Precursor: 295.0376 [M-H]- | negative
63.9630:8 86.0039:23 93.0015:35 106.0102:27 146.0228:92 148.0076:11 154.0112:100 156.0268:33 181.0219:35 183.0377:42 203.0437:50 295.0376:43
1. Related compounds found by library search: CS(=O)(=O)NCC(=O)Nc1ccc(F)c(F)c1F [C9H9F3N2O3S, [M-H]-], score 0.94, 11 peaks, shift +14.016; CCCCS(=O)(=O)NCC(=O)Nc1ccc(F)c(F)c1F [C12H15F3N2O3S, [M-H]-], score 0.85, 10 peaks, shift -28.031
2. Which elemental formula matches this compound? C10H11F3N2O3S
3. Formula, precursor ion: C10H10F3N2O3S-
4. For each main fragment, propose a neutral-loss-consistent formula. 203.0437 C8H6F3N2O-, 183.0377 C8H5F2N2O-, 154.0112 C7H2F2NO-, 146.0228 C6H3F3N-, 93.0015 C2H5O2S-
5. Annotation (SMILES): CCS(=O)(=O)NCC(=O)Nc1ccc(F)c(F)c1F
6. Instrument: Bruker timsTOF Pro 2
7. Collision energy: 20/40/60 eV combined
8. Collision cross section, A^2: 156.0
